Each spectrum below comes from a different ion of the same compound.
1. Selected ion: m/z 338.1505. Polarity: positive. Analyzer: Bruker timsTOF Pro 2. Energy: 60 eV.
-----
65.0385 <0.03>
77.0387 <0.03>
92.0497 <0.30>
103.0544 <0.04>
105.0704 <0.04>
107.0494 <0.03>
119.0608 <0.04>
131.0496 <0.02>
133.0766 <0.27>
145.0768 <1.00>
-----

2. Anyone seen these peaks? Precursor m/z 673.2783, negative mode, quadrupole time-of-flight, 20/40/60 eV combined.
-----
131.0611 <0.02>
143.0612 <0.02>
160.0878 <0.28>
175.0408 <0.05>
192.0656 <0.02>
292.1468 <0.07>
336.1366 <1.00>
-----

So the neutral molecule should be 337.1432 from 338.1505 as [M+H]+, 337.1428 from 673.2783 as [2M-H]-.
formula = C19H19N3O3
fragments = from the [M+H]+ precursor, 145.0768 C9H9N2+; 133.0766 C8H9N2+; 119.0608 C7H7N2+; 105.0704 C8H9+; 103.0544 C8H7+
smiles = O=C(CCc1ccc(C(=O)O)cc1)NCCc1nc2ccccc2[nH]1
